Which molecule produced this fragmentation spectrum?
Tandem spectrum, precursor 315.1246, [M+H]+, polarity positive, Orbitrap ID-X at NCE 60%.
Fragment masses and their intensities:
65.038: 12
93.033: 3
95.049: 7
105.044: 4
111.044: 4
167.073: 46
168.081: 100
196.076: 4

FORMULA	C19H14N4O
SMILES	O=C(N(c1ccccc1)c1ccccc1)n1nnc2ccccc21
